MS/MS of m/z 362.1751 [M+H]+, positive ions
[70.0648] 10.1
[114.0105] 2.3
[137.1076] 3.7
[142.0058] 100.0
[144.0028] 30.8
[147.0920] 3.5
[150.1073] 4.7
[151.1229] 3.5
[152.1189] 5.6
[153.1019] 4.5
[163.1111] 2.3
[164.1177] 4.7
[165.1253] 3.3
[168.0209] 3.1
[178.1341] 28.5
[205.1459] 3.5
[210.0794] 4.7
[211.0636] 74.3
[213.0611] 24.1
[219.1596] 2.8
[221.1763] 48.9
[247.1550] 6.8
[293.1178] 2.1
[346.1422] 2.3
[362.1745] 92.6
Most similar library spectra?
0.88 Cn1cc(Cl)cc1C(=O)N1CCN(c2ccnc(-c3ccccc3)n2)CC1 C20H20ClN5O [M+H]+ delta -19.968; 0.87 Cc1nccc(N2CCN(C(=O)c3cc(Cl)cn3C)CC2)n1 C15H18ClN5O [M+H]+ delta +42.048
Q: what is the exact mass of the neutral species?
361.1669
Based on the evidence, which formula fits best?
C18H24ClN5O
Tentative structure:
Cc1cc(N2CCN(C(=O)c3cc(Cl)cn3C)CC2)nc(C(C)C)n1
Assigned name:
4-[4-(4-chloro-1-methyl-1H-pyrrole-2-carbonyl)piperazin-1-yl]-6-methyl-2-(propan-2-yl)pyrimidine
MS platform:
Bruker timsTOF Pro 2
Energy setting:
40 eV
CCS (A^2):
196.4
